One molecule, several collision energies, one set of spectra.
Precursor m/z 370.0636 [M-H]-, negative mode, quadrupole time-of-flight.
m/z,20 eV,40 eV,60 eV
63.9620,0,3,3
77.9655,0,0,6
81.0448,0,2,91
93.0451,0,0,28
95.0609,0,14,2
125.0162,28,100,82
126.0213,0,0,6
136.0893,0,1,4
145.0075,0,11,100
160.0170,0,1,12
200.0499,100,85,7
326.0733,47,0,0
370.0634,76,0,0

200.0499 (C7H10N3O2S-) rules the low-energy spectrum, and 145.0075 (C4H5N2O2S-) rules the high-energy one.
Formula: C15H18ClN3O4S
Smiles: Cn1ncc(C(=O)O)c1S(=O)(=O)NC(C)(C)Cc1ccccc1Cl
